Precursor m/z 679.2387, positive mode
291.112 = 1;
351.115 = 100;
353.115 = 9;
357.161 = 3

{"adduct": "[2M+Na]+", "neutral_mass": "328.1245", "formula": "C18H20N2O2S", "instrument": "Bruker timsTOF Pro 2", "collision_energy": "20/40/60 eV combined", "ccs": "250.6"}
